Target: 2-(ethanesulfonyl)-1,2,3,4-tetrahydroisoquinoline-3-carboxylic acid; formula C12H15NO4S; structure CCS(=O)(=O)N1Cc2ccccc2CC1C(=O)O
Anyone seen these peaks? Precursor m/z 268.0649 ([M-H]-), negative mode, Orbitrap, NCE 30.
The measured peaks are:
# Ion m/z	Relative intensity	Annotation
176.0713	100	C10H10NO2-
93.0012	83	C2H5O2S-
63.9620	25	O2S-
64.9698	3	HO2S-
